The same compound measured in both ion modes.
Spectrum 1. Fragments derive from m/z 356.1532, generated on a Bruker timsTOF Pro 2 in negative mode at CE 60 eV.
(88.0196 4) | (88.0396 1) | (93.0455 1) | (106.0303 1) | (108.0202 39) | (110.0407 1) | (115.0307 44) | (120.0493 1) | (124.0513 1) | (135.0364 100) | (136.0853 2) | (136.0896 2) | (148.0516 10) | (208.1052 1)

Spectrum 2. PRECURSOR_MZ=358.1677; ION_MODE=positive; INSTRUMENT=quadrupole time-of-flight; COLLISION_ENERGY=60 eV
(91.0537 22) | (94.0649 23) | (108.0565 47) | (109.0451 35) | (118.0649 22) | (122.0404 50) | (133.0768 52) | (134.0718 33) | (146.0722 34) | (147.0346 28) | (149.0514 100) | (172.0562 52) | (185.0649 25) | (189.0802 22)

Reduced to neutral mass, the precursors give 357.1605 from 356.1532 as [M-H]-; 357.1604 from 358.1677 as [M+H]+.
1. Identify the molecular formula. C18H20FN5O2
2. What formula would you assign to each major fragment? from the [M+H]+ precursor, 172.0562 C11H7FN+; 149.0514 C8H6FN2+; 134.0718 C7H8N3+; 122.0404 C7H5FN+; 109.0451 C7H6F+
3. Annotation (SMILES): COCC(=O)Nc1c[nH]nc1C1CCCN(c2cccc(F)c2C#N)C1
